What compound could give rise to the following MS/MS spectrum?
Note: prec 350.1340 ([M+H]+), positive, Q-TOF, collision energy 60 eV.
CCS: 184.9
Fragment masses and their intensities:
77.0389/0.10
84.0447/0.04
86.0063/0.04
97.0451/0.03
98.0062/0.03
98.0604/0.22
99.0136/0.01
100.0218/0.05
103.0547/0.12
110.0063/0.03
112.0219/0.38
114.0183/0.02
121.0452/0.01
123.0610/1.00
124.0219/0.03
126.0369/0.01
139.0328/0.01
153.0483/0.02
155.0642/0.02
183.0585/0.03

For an [M+H]+ ion, the uncharged species has mass 350.1340 - 1.0073 = 349.1267 Da.
Candidate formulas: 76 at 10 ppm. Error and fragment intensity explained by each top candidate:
C14H21F2N3O3S -1.3 ppm, 100%
C17H20FN3O2S +2.0 ppm, 99%
C16H22ClF2NO3 +3.1 ppm, 100%
C15H22F2NO4P +3.6 ppm, 100%
C14H18F3N3O4 +5.1 ppm, 100%
The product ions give C17H20FN3O2S and C14H18F3N3O4 the same support; formula: C17H20FN3O2S (+2.0 ppm, RDBE 9).
Candidate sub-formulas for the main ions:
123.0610 C8H8F+, loss of C9H13N3O2S
112.0219 C5H6NS+, loss of C12H15FN2O2
103.0547 C8H7+, loss of C9H14FN3O2S
100.0218 C4H6NS+, loss of C13H15FN2O2
98.0604 C5H8NO+, loss of C12H13FN2OS
97.0451 C6H6F+, loss of C11H15N3O2S
86.0063 C3H4NS+, loss of C14H17FN2O2
84.0447 C4H6NO+, loss of C13H15FN2OS
77.0389 C6H5+, loss of C11H16FN3O2S; phenyl
Rough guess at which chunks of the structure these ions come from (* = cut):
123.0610 *Cc1ccc(F)c(C)c1
112.0219 *CC(*)c1nccs1
103.0547 *Cc1ccc(*)c(C)c1
100.0218 *C(*)c1nccs1
Candidate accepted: Cc1cc(CNC(=O)CN2CCOC(c3nccs3)C2)ccc1F, C17H20FN3O2S.
